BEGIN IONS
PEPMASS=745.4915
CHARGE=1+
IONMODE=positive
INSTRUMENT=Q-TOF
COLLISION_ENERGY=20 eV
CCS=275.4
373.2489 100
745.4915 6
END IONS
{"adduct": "[2M+H]+", "formula": "C22H32N2O3", "fragments": "373.2489 C22H33N2O3+"}
